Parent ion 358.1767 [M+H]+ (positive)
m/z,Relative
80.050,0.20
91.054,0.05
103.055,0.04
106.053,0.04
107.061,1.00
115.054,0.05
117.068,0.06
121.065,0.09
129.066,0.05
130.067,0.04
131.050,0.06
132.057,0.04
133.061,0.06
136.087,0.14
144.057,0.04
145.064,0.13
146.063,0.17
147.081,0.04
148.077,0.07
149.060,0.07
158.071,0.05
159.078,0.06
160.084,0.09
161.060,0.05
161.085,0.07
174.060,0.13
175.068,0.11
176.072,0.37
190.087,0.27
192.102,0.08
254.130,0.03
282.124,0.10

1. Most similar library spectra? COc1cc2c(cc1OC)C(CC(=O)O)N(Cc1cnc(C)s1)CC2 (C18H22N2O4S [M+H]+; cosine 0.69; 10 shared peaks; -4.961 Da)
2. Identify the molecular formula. C19H23N3O4
3. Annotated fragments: 190.087 C11H12NO2+; 176.072 C10H10NO2+; 136.087 C7H10N3+; 107.061 C6H7N2+; 80.050 C5H6N+
4. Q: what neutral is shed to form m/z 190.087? C8H12N2O2
5. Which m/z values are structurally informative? 121.065 = methoxybenzyl
6. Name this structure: 2-{6,7-dimethoxy-2-[(3-methylpyrazin-2-yl)methyl]-1,2,3,4-tetrahydroisoquinolin-1-yl}acetic acid
7. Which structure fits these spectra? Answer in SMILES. COc1cc2c(cc1OC)C(CC(=O)O)N(Cc1nccnc1C)CC2
8. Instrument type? Bruker timsTOF Pro 2
9. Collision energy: 60 eV
10. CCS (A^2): 187.2
